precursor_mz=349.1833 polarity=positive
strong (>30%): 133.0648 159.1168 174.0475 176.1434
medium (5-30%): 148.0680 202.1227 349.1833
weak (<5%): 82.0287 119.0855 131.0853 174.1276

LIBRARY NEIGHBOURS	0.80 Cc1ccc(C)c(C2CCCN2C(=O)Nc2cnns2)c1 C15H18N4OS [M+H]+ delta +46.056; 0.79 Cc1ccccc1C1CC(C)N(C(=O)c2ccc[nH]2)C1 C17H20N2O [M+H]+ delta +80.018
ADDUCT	[M+H]+
CANDIDATE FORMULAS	C18H22F2N4O (-0.4 ppm), C21H21FN4 (+2.9 ppm), C13H20N10O2 (-3.0 ppm); 21 CHNOPSFCl formulas within 5 ppm
FORMULA	C18H22F2N4O
PRECURSOR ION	C18H23F2N4O+
FRAGMENTS	202.1227 C13H16NO+; 176.1434 C12H18N+; 174.0475 C6H6F2N3O+; 159.1168 C12H15+; 148.0680 C5H8F2N3+
SMILES	Cc1cc(C)cc(C2CCN(C(=O)Nc3cnn(CC(F)F)c3)C2)c1
INSTRUMENT	Orbitrap ID-X
COLLISION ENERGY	NCE 30%
